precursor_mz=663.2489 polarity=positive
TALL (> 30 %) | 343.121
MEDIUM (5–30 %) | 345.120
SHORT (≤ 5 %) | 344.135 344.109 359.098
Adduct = [2M+Na]+
Formula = C15H20N4O2S
Instrument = Bruker timsTOF Pro 2
Collision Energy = 20 eV
Ccs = 259.7
